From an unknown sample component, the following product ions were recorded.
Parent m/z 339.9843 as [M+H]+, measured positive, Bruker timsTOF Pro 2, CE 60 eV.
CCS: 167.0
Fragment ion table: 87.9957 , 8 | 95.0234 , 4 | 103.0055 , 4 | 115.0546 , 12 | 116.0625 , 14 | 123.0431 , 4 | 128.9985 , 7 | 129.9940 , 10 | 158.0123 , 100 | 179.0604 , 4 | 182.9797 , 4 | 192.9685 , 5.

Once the [M+H]+ adduct is accounted for, M = 339.9843 - 1.0073 = 338.9770 Da.
Allowing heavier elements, C13H11BrClN3O fits at -1.1 ppm (RDBE 9).
Assign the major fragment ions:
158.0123 C5H5ClN3O+, loss of C8H7Br
129.9940 C4H3ClN2O+, loss of C9H9BrN
116.0625 C9H8+, loss of C4H4BrClN3O
115.0546 C9H7+, loss of C4H5BrClN3O
103.0055 C3H4ClN2+, loss of C10H8BrNO
For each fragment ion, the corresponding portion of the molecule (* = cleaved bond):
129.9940 *c1cn[nH]c(=O)c1Cl
On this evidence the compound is 5-(6-bromo-1,2,3,4-tetrahydroisoquinolin-2-yl)-4-chloro-2,3-dihydropyridazin-3-one (C13H11BrClN3O), SMILES Clc1c(N2CCc3cc(Br)ccc3C2)cn[nH]c1=O.
